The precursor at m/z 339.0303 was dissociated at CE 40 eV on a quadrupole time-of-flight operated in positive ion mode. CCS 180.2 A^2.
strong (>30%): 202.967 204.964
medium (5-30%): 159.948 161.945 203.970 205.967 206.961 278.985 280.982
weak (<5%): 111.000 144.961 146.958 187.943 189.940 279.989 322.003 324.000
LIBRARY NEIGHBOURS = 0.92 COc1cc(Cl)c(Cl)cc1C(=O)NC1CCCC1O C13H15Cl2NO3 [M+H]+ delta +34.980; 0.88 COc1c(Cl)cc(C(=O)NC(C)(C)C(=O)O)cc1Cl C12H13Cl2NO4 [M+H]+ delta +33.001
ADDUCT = [M+H]+
FORMULA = C15H12Cl2N2O3
NAME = N-(3-carbamoylphenyl)-4,5-dichloro-2-methoxybenzamide
SMILES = COc1cc(Cl)c(Cl)cc1C(=O)Nc1cccc(C(N)=O)c1
